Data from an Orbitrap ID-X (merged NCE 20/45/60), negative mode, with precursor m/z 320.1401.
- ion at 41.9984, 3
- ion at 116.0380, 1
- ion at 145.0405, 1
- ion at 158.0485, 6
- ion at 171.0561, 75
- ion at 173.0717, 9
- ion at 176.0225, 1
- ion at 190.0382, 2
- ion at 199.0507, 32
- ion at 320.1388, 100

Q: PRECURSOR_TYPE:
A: [M-H]-
Q: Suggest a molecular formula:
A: C19H19N3O2
Q: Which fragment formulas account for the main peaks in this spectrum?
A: 199.0507 C11H7N2O2-; 173.0717 C10H9N2O-; 171.0561 C10H7N2O-; 158.0485 C9H6N2O-; 41.9984 CNO-
Q: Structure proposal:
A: CC(NC(=O)CCc1nc2ccccc2c(=O)[nH]1)c1ccccc1
